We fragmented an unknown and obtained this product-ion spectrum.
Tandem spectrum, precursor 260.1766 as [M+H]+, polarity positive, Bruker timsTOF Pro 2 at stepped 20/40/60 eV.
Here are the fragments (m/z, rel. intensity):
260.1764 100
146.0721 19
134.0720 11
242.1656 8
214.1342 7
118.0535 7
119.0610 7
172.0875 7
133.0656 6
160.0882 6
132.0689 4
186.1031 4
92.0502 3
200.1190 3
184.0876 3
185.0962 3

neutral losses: H2O (water) to 242.1656
formula: C15H21N3O
smiles: CCC1(CO)CCCN(c2nc3ccccc3[nH]2)C1
